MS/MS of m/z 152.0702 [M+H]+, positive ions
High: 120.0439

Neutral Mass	151.0633
Candidate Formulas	C8H9NO2 (-2.7 ppm), C3H10ClN5 (+3.0 ppm)
Formula	C8H9NO2
Fragments	120.0439 C7H6NO+
Class	Benzene and substituted derivatives
Smiles	c1(N)ccccc1C(=O)OC
Name	Methyl anthranilate
Reported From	Brassica rapa
Instrument	Orbitrap ID-X
Collision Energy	NCE 15%
